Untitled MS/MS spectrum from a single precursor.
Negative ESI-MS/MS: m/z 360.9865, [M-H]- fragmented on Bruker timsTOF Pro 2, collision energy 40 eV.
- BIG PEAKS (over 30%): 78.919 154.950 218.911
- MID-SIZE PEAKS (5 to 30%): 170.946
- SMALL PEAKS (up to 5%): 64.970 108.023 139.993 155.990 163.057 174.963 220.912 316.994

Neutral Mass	361.9936
Fragments	218.911 C6H4BrO2S-; 170.946 C6H4BrO-; 154.950 C6H4Br-; 78.919 Br-; 64.970 HO2S-
Formula	C12H15BrN2O4S
Rdbe	6
Smiles	O=C(O)c1ccc(S(=O)(=O)N2CCN(C)CC2)c(Br)c1
